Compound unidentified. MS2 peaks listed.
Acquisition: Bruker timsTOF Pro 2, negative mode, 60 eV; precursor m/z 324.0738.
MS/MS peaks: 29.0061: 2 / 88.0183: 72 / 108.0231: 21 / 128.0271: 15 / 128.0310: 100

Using [M-H]-, the arithmetic 324.0738 + 1.0073 gives 325.0811 Da for M.
Formula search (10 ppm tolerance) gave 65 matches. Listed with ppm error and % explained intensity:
C13H13F2N5OS +0.6 ppm, 99%
C15H19NO3S2 +1.4 ppm, 99%
C10H12ClN9O2 +2.5 ppm, 99%
C12H12FN5O5 -3.6 ppm, 99%
C10H11F4N5O3 +3.9 ppm, 99%
Fragment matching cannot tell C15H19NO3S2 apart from C13H13F2N5OS; the correct formula is C13H13F2N5OS (+0.6 ppm, RDBE 9).
Subformula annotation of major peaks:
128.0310 C6H4F2N-, loss of C7H8N4OS
88.0183 C6H2N-, loss of C7H10F2N4OS
Matched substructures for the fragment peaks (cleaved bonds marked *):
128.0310 *Nc1ccc(F)cc1F
Spectrum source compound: O=C(CSCc1nnnn1C1CC1)Nc1ccc(F)cc1F, C13H13F2N5OS.
